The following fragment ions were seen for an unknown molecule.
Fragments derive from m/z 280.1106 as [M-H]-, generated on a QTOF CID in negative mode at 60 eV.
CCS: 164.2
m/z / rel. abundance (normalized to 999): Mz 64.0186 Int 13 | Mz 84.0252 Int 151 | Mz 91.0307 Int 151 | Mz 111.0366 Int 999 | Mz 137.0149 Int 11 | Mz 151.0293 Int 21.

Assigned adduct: [M-H]-. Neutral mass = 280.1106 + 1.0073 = 281.1179 Da.
Exam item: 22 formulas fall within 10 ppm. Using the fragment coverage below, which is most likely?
C13H16FN3O3 +1.1 ppm, 98%
C7H17FN7O2P +4.8 ppm, 100%
C11H21FNO4P -4.8 ppm, 99%
C11H13F2N7 -7.7 ppm, 98%
Same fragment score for C13H16FN3O3 and C7H17FN7O2P; reported formula C13H16FN3O3 (error +1.1 ppm, RDBE 7).
Observed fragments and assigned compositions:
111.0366 C5H4FN2-, loss of C8H11NO3
91.0307 C5H3N2-, loss of C8H12FNO3
Formula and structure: C13H16FN3O3; C(=O)(CN1CCCCC(O)C1=O)Nc1ccc(F)cn1
